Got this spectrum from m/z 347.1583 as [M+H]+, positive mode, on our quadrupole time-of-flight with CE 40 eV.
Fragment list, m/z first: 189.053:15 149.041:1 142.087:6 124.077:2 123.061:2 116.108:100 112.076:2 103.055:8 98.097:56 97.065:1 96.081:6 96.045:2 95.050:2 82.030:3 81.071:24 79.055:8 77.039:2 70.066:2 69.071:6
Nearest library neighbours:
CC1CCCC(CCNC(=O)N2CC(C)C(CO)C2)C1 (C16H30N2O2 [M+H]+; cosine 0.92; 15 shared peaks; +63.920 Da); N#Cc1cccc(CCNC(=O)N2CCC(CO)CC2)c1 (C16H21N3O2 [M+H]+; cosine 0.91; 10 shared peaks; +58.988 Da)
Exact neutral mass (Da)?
346.1504
Formulas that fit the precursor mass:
C16H21F3N2O3 (+1.7 ppm), C10H23FN4O8 (+3.0 ppm), C24H20F2 (-6.6 ppm); 65 CHNOPSFCl formulas within 10 ppm
What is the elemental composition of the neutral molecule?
C16H21F3N2O3
Any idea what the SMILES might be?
CC1CN(C(=O)NCCc2ccc(OC(F)(F)F)cc2)CC1CO
